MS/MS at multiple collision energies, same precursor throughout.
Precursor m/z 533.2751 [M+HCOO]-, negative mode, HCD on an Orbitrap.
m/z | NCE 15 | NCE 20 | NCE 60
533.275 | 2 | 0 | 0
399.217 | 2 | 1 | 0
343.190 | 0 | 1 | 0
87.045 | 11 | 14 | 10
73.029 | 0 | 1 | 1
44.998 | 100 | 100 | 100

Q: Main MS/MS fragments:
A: 87.045 C4H7O2-, 44.998 CHO2-
Q: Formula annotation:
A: C28H40O7
Q: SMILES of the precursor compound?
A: CCCC(=O)OC1(C(=O)COC(=O)CC)CCC2C3CCC4=CC(=O)CCC4(C)C3C(O)CC21C
Q: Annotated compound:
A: Hydrocortisone buteprate
